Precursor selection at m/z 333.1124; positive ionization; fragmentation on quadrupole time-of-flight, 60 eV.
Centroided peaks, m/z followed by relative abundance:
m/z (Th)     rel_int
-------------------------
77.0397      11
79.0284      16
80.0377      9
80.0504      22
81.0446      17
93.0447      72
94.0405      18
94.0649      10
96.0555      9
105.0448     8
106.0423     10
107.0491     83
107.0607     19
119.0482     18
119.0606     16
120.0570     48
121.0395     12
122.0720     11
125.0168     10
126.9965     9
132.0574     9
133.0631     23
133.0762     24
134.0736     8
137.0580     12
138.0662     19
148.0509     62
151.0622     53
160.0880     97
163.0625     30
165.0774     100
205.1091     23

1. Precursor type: [M+H]+
2. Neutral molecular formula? C16H17ClN4O2
3. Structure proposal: NC(=O)c1cncc(N2CCC(Oc3ccccc3Cl)CC2)n1
